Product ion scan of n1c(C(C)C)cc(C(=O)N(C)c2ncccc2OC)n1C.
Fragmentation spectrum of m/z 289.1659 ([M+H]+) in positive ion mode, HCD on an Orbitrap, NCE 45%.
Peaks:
Strong (>30%)	78.034 [C5H4N+] 151.086 [C8H11N2O+] 164.118 [C9H14N3+]
Medium (5-30%)	96.044 [C5H6NO+] 108.044 [C6H6NO+] 109.039 [C5H5N2O+] 122.071 [C6H8N3+] 123.055 [C6H7N2O+] 123.092 [C7H11N2+] 137.071 [C7H9N2O+] 150.042 [C7H6N2O2+] 165.066 [C8H9N2O2+]
